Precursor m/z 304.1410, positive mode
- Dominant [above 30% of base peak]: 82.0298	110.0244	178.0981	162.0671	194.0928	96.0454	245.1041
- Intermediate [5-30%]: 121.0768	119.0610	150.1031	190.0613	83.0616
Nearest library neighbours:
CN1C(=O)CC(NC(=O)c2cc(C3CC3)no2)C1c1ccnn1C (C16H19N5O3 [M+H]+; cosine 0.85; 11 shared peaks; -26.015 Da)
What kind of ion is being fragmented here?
[M+H]+
Elemental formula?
C14H17N5O3
Substructures:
amide; lactam; pyrazole
2D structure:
Cc1cc(C(=O)NC2CC(=O)N(C)C2c2ccnn2C)on1
Identify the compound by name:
3-methyl-N-[(2R,3R)-1-methyl-2-(1-methyl-1H-pyrazol-5-yl)-5-oxopyrrolidin-3-yl]-1,2-oxazole-5-carboxamide
Instrument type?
Bruker timsTOF Pro 2
Which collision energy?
40 eV
Collision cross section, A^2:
177.7
